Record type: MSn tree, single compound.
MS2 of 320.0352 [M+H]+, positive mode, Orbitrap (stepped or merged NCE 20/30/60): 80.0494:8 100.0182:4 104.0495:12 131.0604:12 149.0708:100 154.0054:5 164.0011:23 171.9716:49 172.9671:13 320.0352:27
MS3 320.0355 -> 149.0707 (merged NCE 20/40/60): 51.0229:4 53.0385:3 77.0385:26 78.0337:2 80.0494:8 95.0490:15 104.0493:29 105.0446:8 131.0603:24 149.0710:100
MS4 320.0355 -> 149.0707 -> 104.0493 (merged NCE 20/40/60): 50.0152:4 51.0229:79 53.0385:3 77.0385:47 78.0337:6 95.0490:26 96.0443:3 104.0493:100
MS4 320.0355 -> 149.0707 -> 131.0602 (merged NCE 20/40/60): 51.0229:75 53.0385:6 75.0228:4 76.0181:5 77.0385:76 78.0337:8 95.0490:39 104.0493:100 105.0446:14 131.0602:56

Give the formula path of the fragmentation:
C15H12Cl2N3O+ -(C7H3Cl2N)-> C8H9N2O+ -(CH3NO)-> C7H6N+
C15H12Cl2N3O+ -(C7H3Cl2N)-> C8H9N2O+ -(H2O)-> C8H7N2+
1. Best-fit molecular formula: C15H11Cl2N3O
2. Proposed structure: c1ccc(Cl)c(C=Nn2c(C)cc(C)c(C#N)c2=O)c1Cl
